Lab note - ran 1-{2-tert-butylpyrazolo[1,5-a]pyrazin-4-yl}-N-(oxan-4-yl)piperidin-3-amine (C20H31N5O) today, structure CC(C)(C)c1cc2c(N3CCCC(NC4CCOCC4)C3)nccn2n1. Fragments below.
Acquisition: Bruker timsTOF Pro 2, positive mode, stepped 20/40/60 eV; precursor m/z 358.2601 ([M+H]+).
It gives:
Peak m/z = 146.072,172.087,173.084,201.114,203.130,213.115,227.130,229.146,241.146,257.177,358.262
Relative intensity = 2,6,11,12,12,3,4,11,17,100,94
